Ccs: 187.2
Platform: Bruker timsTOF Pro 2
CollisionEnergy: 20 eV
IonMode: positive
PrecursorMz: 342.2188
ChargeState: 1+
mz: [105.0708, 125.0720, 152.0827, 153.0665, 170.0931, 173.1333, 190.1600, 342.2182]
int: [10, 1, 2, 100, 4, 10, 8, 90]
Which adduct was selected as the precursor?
[M+H]+
Candidate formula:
C20H27N3O2
Formula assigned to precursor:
C20H28N3O2+
Which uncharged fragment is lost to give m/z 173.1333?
C7H11N3O2
SMILES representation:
Cc1cccc(C2(CNC(=O)CCCc3nc(C)no3)CCCC2)c1
Best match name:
4-(3-methyl-1,2,4-oxadiazol-5-yl)-N-{[1-(3-methylphenyl)cyclopentyl]methyl}butanamide
